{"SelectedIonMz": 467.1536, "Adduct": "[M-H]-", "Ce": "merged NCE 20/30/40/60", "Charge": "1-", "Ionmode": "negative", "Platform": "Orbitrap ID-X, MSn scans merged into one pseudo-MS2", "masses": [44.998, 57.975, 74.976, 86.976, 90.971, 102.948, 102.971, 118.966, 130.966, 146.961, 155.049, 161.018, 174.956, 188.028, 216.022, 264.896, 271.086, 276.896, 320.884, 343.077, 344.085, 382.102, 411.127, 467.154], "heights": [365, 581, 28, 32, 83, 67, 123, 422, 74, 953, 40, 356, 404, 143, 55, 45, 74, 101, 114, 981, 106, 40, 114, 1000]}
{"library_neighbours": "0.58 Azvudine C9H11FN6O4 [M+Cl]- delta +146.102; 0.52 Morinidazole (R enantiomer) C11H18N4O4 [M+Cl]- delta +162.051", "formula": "C27H24N4O2S", "fragments": "411.127 C24H19N4OS-, 382.102 C23H16N3OS-, 188.028 C9H6N3S-, 161.018 C8H5N2S-", "class": "Naphthalenes / Naphthalenecarboxylic acids and derivatives", "smiles": "C1C(O)CCN1Cc1csc2nc(-c3ccccc3NC(=O)c3ccc4ccccc4c3)cn12"}
